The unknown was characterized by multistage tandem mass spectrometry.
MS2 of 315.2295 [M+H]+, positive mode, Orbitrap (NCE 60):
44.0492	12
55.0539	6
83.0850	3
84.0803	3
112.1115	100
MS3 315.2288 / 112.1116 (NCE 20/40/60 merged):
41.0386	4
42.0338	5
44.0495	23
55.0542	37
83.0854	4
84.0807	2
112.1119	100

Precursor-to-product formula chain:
C17H27N6+, minus C10H13N5 gives C7H14N+
Q: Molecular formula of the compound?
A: C17H26N6
Q: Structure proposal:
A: Cc1cc(N2CCCC2)n2nc(CN3CCCCC3C)nc2n1
Q: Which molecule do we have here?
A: 2-METHYL-1-{[5-METHYL-7-(PYRROLIDIN-1-YL)-[1,2,4]TRIAZOLO[1,5-A]PYRIMIDIN-2-YL]METHYL}PIPERIDINE
